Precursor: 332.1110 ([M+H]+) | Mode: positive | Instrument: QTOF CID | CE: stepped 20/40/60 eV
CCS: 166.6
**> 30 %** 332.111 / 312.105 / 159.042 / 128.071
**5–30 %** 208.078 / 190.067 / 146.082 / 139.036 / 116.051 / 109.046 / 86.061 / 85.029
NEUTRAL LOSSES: FH (hydrogen fluoride) to 312.105
FORMULA: C15H16F3NO4
RDBE: 7
SMILES: C(F)(F)(F)c1ccccc1CC(=O)N1CCOC(CC(=O)O)C1
NAME: 2-(4-{2-[2-(trifluoromethyl)phenyl]acetyl}morpholin-2-yl)acetic acid
